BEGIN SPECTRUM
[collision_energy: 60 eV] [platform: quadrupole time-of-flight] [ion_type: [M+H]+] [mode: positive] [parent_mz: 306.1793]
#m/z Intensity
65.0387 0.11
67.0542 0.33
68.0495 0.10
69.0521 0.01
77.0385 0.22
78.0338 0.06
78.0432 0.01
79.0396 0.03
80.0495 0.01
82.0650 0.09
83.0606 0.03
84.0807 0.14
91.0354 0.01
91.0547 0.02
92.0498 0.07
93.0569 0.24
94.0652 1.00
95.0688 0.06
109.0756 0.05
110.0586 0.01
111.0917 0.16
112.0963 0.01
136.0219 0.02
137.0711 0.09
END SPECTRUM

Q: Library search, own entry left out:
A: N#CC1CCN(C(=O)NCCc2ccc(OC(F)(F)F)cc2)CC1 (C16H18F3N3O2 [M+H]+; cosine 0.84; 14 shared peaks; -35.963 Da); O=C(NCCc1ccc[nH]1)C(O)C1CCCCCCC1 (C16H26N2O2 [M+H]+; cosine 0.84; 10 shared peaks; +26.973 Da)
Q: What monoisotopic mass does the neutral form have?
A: 305.1715
Q: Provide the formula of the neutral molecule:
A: C14H22F3N3O
Q: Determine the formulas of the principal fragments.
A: 111.0917 C6H11N2+; 94.0652 C6H8N+; 93.0569 C6H7N+; 77.0385 C6H5+; 67.0542 C5H7+
Q: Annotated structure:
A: CC(C)(C)CC(NC(=O)N1CCC(C#N)CC1)C(F)(F)F
